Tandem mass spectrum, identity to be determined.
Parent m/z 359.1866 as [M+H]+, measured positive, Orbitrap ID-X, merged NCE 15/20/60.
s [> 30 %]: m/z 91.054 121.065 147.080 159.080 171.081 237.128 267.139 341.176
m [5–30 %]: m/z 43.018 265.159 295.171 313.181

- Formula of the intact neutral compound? C21H26O5
- Write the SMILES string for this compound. CC12C=CC(=O)C=C1CCC1C2C(=O)CC2(C)C1CCC2(O)C(=O)CO
- Identity: prednisone
